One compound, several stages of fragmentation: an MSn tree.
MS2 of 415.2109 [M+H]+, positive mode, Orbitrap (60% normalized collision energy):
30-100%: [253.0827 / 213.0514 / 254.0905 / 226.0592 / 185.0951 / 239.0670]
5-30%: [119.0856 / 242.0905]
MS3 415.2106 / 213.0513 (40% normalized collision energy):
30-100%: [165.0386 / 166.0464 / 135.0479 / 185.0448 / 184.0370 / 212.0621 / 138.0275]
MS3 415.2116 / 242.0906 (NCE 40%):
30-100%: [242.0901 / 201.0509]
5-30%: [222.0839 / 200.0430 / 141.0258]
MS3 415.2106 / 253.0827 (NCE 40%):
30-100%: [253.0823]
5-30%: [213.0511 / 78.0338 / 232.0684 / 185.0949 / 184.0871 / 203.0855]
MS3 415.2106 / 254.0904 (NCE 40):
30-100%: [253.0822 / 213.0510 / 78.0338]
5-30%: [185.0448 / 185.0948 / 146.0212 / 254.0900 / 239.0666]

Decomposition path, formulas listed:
C23H26F3N4+, minus C12H15N gives C11H11F3N3+
C23H26F3N4+, minus C11H15N gives C12H11F3N3+
{"formula": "C23H25F3N4", "smiles": "FC(F)(F)c1c(CN2CCC(c3ccccc3)CC2)ccn2c(CC3CC3)nnc12"}
